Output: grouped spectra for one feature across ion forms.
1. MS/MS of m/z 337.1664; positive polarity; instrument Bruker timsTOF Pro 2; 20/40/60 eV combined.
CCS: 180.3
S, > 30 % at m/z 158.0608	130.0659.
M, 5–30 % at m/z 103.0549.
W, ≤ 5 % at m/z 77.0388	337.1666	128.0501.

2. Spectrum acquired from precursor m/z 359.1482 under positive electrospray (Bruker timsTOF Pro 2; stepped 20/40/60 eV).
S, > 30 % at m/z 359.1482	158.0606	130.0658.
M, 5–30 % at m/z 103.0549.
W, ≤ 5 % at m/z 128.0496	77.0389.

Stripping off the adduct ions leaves 336.1591 from 337.1664 as [M+H]+, 336.1590 from 359.1482 as [M+Na]+.
{"formula": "C19H20N4O2", "fragments": "from the [M+Na]+ precursor, 158.0606 C10H8NO+; 130.0658 C9H8N+", "smiles": "Cn1ccc2c(C(=O)N3CCCC3c3noc(C4CC4)n3)cccc21"}
